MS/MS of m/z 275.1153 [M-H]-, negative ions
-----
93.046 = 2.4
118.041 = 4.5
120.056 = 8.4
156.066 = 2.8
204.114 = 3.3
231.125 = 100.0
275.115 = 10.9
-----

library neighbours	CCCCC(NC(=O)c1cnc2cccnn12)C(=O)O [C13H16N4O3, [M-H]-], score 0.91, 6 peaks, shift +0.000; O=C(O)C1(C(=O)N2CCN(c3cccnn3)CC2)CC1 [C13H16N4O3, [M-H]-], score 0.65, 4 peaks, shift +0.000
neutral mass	276.1222
candidate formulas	C13H16N4O3 (+1.2 ppm), C7H18F2N4O5 (-7.1 ppm), C13H16F4N2 (-8.6 ppm); 16 CHNOPSFCl formulas within 10 ppm
formula	C13H16N4O3
precursor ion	C13H15N4O3-
fragments	231.125 C12H15N4O-, 120.056 C6H6N3-, 118.041 C6H4N3-
groups	carboxylic acid, amide, imidazole
smiles	CC(C)CC(NC(=O)c1cnc2cccnn12)C(=O)O
instrument	Bruker timsTOF Pro 2
collision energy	20 eV
ccs	169.5
